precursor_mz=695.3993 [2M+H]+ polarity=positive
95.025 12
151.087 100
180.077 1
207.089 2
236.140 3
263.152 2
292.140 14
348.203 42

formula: C17H25N5O3
groups: amide, morpholine, pyrazole
smiles: CC(C)c1nnc(C2COCCN2C(=O)c2cnn(C(C)(C)C)c2)o1
name: 4-(1-tert-butyl-1H-pyrazole-4-carbonyl)-3-[5-(propan-2-yl)-1,3,4-oxadiazol-2-yl]morpholine
instrument: Bruker timsTOF Pro 2
collision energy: 40 eV
ccs: 258.1
